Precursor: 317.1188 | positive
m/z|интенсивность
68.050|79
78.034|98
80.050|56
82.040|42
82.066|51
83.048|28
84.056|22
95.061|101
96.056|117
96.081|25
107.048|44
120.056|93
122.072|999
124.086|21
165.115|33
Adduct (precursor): [M+H]+
What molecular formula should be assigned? C14H16N6OS
Molecule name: N-{1-[3-(thiophen-2-yl)-1,2,4-oxadiazol-5-yl]ethyl}-5H,6H,7H,8H-[1,2,4]triazolo[1,5-a]pyridin-6-amine
Structure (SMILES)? C1(NC(C)c2nc(-c3cccs3)no2)CCc2ncnn2C1
Instrument: Bruker timsTOF Pro 2
Collision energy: 60 eV
Collision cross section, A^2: 170.6
